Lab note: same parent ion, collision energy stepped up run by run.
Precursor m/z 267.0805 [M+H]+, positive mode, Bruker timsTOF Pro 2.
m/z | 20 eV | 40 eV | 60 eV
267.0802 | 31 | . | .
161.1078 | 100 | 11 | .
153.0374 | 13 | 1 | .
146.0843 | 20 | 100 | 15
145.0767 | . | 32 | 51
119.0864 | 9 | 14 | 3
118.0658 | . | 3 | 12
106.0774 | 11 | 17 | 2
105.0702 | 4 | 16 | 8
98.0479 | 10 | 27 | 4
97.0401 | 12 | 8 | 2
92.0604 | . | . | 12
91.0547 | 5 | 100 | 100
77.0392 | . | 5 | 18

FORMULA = C12H14N2O3S
SMILES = Cc1ccc(S(=O)(=O)Cc2noc(C)n2)c(C)c1
